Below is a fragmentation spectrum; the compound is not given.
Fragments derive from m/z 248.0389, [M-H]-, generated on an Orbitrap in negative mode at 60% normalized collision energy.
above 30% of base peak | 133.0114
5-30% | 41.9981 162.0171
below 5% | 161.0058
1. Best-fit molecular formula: C12H11NO3S
2. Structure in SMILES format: c1csc2ccc(C(=O)NC(C)C(=O)O)cc12
